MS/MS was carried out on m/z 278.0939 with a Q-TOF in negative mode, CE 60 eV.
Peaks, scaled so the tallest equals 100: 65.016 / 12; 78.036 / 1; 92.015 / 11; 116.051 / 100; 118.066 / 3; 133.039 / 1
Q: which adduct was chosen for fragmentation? [M-H]-. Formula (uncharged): C16H13N3O2. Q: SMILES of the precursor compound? O=C(c1cc(-c2ccco2)[nH]n1)N1CCc2ccccc21.
